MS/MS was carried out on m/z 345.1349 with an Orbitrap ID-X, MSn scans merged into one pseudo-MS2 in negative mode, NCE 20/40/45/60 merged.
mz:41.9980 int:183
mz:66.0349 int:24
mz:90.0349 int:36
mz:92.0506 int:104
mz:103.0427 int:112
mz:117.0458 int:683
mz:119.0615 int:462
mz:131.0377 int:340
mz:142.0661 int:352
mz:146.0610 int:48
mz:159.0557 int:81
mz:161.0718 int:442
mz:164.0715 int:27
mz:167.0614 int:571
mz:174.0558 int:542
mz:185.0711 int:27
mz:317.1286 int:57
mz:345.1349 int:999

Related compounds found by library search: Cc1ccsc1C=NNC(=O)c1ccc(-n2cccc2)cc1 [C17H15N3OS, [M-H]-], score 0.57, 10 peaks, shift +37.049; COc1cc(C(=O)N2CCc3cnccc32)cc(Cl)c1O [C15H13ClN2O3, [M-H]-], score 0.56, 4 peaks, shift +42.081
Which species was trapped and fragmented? [M-H]-
Candidate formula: C20H18N4O2
Product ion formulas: 167.0614 C11H7N2-, 119.0615 C7H7N2-, 117.0458 C7H5N2-
Which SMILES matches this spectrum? CC(=O)Nc1ccc(C=NNC(=O)c2cc3ccccc3nc2C)cc1
